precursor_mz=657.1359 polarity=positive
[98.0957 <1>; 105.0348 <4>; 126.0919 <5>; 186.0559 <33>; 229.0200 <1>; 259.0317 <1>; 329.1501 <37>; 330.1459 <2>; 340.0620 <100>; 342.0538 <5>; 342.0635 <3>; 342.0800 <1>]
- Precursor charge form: [2M+Na]+
- From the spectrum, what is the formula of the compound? C16H15NO4S
- Give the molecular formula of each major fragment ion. 340.0620 C16H15NNaO4S+; 105.0348 C7H5O+
- Proposed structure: COc1cc(NC(=O)c2sccc2C2CC2)ccc1C(=O)O
- Instrument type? Bruker timsTOF Pro 2
- Which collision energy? stepped 20/40/60 eV
- Collision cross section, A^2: 245.0
